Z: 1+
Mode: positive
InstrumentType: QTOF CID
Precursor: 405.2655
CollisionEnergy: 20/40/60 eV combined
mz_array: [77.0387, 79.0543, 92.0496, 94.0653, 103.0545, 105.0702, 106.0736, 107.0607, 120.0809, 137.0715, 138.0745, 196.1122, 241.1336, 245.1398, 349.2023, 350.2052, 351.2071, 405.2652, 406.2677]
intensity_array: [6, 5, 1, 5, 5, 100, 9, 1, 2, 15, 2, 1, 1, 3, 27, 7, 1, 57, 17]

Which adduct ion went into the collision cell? [M+H]+
What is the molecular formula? C25H32N4O
Structure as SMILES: Cc1ccccc1CN(Cc1cccnc1)C(=O)c1cc(C(C)C)n(C(C)(C)C)n1
